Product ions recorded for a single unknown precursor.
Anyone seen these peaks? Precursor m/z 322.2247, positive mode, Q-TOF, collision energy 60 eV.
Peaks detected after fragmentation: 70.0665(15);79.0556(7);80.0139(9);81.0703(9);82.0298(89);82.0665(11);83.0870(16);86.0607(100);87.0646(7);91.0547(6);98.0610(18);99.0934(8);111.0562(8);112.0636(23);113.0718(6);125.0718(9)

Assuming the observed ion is [M+H]+, M is 322.2247 - 1.0073 = 321.2174 Da.
The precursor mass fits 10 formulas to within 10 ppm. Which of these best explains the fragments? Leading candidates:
C14H32N3O3P -2.2 ppm, 60%
C16H27N5O2 +3.0 ppm, 98%
C11H28ClN9 +5.6 ppm, 56%
C11H25F2N9 -8.3 ppm, 93%
In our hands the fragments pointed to C16H27N5O2: +3.0 ppm, RDBE 6.
Product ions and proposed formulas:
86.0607 C4H8NO+, loss of C12H20N4O
83.0870 C6H11+, loss of C10H17N5O2
82.0665 C5H8N+, loss of C11H20N4O2
81.0703 C6H9+, loss of C10H19N5O2
70.0665 C4H8N+, loss of C12H20N4O2
Pieces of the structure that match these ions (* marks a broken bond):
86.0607 *CC(=O)N(C)C
83.0870 *CC(*)C1CCC1
82.0665 *NC(*)C1CCC1
81.0703 *CC(*)C1CCC1
Everything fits N-(1-cyclobutylpentyl)-1-[(dimethylcarbamoyl)methyl]-1H-1,2,3-triazole-4-carboxamide, C16H27N5O2, SMILES CCCCC(NC(=O)c1cn(CC(=O)N(C)C)nn1)C1CCC1.
Any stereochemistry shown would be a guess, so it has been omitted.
